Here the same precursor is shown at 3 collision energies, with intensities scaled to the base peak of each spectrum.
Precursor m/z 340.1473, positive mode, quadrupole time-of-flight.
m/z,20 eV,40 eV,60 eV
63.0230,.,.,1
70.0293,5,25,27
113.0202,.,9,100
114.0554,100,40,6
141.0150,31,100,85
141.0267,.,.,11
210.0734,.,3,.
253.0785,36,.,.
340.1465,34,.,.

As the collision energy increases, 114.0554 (C5H8NO2+) gives way to 113.0202 (C6H3F2+) as the dominant ion.
Question: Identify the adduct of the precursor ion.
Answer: [M+H]+
Question: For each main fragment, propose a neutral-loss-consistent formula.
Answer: 253.0785 C12H11F2N2O2+; 141.0150 C7H3F2O+; 114.0554 C5H8NO2+; 113.0202 C6H3F2+; 70.0293 C3H4NO+
Question: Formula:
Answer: C16H19F2N3O3
Question: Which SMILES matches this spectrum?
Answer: O=C(c1ccc(F)c(F)c1)N1CCN(C(=O)N2CCOCC2)CC1
Question: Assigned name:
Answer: 4-[4-(3,4-difluorobenzoyl)piperazine-1-carbonyl]morpholine
